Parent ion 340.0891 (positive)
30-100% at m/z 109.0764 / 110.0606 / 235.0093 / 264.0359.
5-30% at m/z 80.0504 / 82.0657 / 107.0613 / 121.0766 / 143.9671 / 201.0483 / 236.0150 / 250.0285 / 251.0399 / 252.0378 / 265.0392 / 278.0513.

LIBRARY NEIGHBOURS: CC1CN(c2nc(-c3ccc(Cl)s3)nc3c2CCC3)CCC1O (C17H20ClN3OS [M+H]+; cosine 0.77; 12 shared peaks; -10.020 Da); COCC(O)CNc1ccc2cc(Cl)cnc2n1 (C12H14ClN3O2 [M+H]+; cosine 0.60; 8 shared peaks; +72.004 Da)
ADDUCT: [M+H]+
CANDIDATE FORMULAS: C13H17N5O2S2 (-1.6 ppm), C12H21NO6S2 (+2.3 ppm), C15H18ClN3O2S (+2.9 ppm); 89 CHNOPSFCl formulas within 10 ppm
FORMULA: C15H18ClN3O2S
SMILES: OCCN(CCO)c1nc(-c2ccc(Cl)s2)nc2c1CCC2
NAME: 2-{[2-(5-chlorothiophen-2-yl)-5H,6H,7H-cyclopenta[d]pyrimidin-4-yl](2-hydroxyethyl)amino}ethan-1-ol
INSTRUMENT: Bruker timsTOF Pro 2
COLLISION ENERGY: 60 eV
CCS: 178.7
